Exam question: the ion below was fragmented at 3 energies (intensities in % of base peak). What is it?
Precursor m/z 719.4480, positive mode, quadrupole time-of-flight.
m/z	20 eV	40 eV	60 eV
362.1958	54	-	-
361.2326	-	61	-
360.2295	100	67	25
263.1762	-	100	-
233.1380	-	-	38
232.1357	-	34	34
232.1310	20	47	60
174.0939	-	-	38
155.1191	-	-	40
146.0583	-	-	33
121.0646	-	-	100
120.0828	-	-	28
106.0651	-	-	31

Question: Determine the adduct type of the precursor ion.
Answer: [2M+H]+
Question: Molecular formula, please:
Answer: C20H29N3O3
Question: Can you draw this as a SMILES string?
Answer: C1(CNC(=O)NC2CC(=O)N(C)C2)(c2ccc(OC)cc2)CCCCC1
